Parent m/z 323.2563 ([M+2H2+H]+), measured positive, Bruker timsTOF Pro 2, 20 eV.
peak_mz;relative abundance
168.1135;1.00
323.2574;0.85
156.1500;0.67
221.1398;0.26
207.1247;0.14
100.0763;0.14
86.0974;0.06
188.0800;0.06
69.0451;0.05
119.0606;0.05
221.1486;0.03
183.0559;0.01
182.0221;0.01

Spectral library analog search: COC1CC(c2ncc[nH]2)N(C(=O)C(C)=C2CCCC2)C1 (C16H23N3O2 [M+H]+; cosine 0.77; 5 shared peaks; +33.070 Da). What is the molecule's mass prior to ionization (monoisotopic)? 318.2168. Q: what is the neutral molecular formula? C16H26N6O. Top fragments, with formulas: 207.1247 C10H15N4O+, 168.1135 C8H14N3O+, 156.1500 C8H18N3+, 119.0606 C7H7N2+, 100.0763 C5H10NO+, 86.0974 C5H12N+. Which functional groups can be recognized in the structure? alcohol, tertiary amine, piperidine, pyrazole. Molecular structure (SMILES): Cc1nn(C)c(C)c1CN1CCCC(O)(Cc2nncn2C)C1.
